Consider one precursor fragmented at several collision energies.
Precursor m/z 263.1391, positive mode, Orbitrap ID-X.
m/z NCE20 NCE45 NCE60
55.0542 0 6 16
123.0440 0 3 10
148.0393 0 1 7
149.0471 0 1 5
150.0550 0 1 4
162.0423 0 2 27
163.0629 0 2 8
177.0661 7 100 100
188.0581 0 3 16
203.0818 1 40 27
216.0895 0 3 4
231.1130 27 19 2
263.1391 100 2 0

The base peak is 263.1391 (C14H19N2O3+) when the collision energy is low and 177.0661 (C9H9N2O2+) when it is high.
- Precursor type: [M+H]+
- What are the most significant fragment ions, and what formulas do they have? 231.1130 C13H15N2O2+, 203.0818 C11H11N2O2+, 188.0581 C10H8N2O2+, 177.0661 C9H9N2O2+, 162.0423 C8H6N2O2+, 55.0542 C4H7+
- Empirical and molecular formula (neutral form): C14H18N2O3
- Compound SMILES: COc1ccc2oc(N3CCC(OC)CC3)nc2c1
